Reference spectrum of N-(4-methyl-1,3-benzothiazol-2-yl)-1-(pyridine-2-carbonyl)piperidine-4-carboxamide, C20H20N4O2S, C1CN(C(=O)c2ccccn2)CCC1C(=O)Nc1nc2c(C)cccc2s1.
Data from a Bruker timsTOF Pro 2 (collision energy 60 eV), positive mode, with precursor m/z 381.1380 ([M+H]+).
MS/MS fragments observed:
strong (>30%): 78.034 106.029 165.049
medium (5-30%): 123.027 135.056 138.038 150.025
weak (<5%): 96.045 132.069 160.077 171.092 189.103
CCS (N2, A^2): 184.5
